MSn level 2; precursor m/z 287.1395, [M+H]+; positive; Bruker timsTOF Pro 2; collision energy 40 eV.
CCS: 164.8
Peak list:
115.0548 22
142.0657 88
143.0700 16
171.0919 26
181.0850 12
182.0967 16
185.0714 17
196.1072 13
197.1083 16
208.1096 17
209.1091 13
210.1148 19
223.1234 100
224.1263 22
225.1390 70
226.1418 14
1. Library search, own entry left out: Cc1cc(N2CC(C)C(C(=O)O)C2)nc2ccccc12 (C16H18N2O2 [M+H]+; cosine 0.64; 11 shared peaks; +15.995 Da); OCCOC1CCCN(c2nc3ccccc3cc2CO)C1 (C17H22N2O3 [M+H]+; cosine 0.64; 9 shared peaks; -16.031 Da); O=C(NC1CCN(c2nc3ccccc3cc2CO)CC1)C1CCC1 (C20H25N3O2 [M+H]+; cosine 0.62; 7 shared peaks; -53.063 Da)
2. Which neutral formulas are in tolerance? C16H18N2O3 (+1.7 ppm), C10H24Cl2N4O (-1.7 ppm), C10H19N6O2P (+5.3 ppm), C8H23ClN6OS (-7.1 ppm), C16H21ClF2 (+7.8 ppm); 31 CHNOPSFCl formulas within 10 ppm
3. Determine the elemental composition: C16H18N2O3
4. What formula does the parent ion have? C16H19N2O3+
5. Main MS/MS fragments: 225.1390 C15H17N2+; 223.1234 C15H15N2+; 209.1091 C14H13N2+; 197.1083 C13H13N2+; 185.0714 C11H9N2O+; 182.0967 C13H12N+; 171.0919 C11H11N2+; 142.0657 C10H8N+
6. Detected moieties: carboxylic acid, alcohol, benzene ring, pyridine, pyrrolidine
7. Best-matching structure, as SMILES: CC1(C(=O)O)CCN(c2nc3ccccc3cc2CO)C1
